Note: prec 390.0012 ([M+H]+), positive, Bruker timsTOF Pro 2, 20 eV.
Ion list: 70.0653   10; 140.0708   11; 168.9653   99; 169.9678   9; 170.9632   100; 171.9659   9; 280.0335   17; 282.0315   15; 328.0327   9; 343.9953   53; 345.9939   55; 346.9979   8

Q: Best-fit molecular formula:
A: C14H16BrNO5S
Q: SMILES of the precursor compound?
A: O=C(O)C1CCCN1C(=O)CS(=O)(=O)Cc1ccc(Br)cc1
